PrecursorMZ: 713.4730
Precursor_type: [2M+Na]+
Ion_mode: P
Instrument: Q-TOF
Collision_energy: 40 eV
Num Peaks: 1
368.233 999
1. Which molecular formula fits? C20H31N3O2
